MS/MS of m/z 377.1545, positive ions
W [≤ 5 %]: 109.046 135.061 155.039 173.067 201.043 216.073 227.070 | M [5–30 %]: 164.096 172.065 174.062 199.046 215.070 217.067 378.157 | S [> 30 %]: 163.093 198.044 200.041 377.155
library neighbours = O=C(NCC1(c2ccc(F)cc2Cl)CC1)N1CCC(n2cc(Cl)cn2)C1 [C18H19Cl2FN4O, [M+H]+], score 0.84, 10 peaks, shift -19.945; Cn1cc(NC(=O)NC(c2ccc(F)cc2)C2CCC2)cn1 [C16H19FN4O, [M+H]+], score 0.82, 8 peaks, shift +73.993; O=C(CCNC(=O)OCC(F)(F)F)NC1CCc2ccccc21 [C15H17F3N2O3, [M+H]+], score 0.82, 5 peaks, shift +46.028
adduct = [M+H]+
candidate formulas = C19H22ClFN4O (+1.6 ppm), C27H20O2 (+2.4 ppm), C17H26FO6P (+5.6 ppm), C12H21FN8O3S (+8.2 ppm), C10H26Cl2N8O3 (-8.7 ppm); 112 CHNOPSFCl formulas within 10 ppm
formula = C19H22ClFN4O
precursor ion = C19H23ClFN4O+
fragments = 215.070 C8H12ClN4O+; 198.044 C8H9ClN3O+; 163.093 C11H12F+
smiles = O=C(NCC1(Cc2ccc(F)cc2)CC1)N1CCC(n2cc(Cl)cn2)C1
instrument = Bruker timsTOF Pro 2
collision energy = 20 eV
ccs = 183.7
